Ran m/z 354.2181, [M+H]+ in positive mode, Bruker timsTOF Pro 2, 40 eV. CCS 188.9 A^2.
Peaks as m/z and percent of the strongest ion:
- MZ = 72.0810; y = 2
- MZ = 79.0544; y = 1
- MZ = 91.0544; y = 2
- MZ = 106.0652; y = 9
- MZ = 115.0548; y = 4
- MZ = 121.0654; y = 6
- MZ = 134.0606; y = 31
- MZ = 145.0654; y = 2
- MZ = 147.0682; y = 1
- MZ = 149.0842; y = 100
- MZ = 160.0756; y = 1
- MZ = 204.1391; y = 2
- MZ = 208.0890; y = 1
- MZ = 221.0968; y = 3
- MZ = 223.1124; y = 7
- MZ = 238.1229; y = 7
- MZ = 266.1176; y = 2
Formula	C21H27N3O2
Smiles	COc1ccc(C(CNC(C(N)=O)c2ccccc2)N2CCCC2)cc1
